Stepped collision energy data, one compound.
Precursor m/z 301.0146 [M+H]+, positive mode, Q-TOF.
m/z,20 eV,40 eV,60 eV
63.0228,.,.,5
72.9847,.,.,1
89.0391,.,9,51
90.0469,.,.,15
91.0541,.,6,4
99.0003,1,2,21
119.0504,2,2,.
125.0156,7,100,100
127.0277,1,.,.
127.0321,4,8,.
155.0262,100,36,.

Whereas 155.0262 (C8H8ClO+) is the most intense fragment under gentle conditions, 125.0156 (C7H6Cl+) prevails under harsh ones.
1. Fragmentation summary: 155.0262 C8H8ClO+; 125.0156 C7H6Cl+; 99.0003 C5H4Cl+; 90.0469 C7H6+; 89.0391 C7H5+
2. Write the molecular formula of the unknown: C12H10Cl2N2O3
3. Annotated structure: COc1cccc(Cl)c1Cn1cc(Cl)c(=O)[nH]c1=O
